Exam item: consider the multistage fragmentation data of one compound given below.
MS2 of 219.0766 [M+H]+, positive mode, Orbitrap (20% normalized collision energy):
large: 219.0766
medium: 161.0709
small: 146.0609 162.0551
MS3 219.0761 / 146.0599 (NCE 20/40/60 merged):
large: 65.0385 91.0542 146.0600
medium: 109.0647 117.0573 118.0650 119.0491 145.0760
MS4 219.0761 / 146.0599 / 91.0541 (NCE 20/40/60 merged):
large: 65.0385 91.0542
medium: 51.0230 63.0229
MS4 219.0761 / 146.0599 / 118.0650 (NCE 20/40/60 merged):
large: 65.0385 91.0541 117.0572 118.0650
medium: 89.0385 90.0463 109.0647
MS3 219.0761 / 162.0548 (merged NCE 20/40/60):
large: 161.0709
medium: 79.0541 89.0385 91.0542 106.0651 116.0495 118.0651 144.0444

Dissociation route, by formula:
C11H11N2O3+, minus C2H3NO gives C9H8NO2+
{"formula": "C11H10N2O3", "smiles": "Cc1cccc2c(=O)n(CC(=O)O)cnc12"}
